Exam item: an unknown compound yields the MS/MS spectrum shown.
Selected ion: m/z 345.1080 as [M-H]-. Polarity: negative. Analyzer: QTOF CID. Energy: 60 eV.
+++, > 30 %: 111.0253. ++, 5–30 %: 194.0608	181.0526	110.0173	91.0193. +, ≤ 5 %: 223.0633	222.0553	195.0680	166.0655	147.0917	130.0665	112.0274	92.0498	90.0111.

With [M-H]- as the ion type, we get M = 345.1080 + 1.0073 = 346.1153.
formula_candidates=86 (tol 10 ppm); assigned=C18H19FN2O2S; error=+0.4 ppm; rdbe=10
Proposed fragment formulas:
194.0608 C13H8NO-, loss of C5H10FNOS
181.0526 C12H7NO-, loss of C6H11FNOS
111.0253 C6H4FO-, loss of C12H14N2OS
110.0173 C6H3FO-, loss of C12H15N2OS
91.0193 C6H3O-, loss of C12H15FN2OS
Pieces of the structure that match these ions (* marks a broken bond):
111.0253 *c1ccc(O)cc1F
110.0173 *c1ccc(O)cc1F
91.0193 *c1ccc(O)cc1*
What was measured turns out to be N1(Cc2ccccc2NC(=O)c2ccc(O)cc2F)CCSCC1, i.e. C18H19FN2O2S.
